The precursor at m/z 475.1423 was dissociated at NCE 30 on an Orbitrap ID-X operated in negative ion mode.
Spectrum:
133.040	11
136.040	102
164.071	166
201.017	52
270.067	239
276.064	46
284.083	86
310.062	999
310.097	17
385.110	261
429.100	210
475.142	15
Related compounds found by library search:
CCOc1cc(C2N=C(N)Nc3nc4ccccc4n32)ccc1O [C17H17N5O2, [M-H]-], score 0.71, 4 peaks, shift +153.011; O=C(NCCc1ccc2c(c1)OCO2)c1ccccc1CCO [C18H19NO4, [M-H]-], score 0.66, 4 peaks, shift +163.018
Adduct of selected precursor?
[M-H]-
Formula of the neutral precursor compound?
C25H21FN4O5
Structural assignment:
CCOC(=O)c1ccccc1NC(=O)Cn1c(=O)n(Cc2ccc(F)cc2)c(=O)c2ncccc21
